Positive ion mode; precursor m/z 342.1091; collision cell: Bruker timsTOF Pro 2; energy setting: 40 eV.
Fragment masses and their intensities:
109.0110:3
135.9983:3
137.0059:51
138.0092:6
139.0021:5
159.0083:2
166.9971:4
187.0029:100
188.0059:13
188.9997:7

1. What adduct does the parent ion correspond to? [M+H]+
2. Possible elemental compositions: C15H17F2N3O2S (+2.5 ppm), C17H24ClNS2 (-6.0 ppm), C10H12FN9O4 (+6.4 ppm), C10H15F4N7S (-8.1 ppm); 79 CHNOPSFCl formulas within 10 ppm
3. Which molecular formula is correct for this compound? C15H17F2N3O2S
4. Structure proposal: CN1C(=O)NC2CN(C(=O)c3ccc(SC(F)F)cc3)CCC21
